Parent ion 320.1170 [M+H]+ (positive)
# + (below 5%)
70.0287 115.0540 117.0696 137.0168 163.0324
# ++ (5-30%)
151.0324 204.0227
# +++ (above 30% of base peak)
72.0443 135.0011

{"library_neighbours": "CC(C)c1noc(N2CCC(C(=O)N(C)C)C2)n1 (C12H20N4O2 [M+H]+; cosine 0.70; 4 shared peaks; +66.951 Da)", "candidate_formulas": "C14H17N5O2S (-1.8 ppm), C15H23Cl2NO2 (-2.7 ppm), C14H14F5N3 (-3.3 ppm); 25 CHNOPSFCl formulas within 5 ppm", "formula": "C14H17N5O2S", "smiles": "CN(C)C(=O)N1CCN(C(=O)c2ncnc3ccsc23)CC1", "instrument": "Orbitrap ID-X", "collision_energy": "NCE 60"}
